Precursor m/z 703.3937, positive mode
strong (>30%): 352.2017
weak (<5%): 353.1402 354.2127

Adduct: [2M+H]+
Neutral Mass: 351.1947
Formula: C21H25N3O2
Fragments: 352.2017 C21H26N3O2+
Instrument: Bruker timsTOF Pro 2
Collision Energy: 40 eV
Ccs: 269.6
